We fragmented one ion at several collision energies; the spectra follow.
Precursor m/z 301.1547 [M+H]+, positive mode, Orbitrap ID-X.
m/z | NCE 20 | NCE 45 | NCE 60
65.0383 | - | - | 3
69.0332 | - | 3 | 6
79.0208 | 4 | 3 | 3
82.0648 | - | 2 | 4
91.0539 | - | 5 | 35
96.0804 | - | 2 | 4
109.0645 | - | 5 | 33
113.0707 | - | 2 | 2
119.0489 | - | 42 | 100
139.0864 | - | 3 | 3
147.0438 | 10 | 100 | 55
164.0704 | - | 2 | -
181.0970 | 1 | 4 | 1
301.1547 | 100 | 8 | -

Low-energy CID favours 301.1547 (C17H21N2O3+), whereas high-energy CID favours 119.0489 (C8H7O+).
Peak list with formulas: 147.0438 C9H7O2+; 119.0489 C8H7O+; 109.0645 C7H9O+; 91.0539 C7H7+. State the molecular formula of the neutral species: C17H20N2O3. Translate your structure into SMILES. c12cc(C(=O)N3CCC4(CC3)CNC(=O)C4)ccc1COC2.
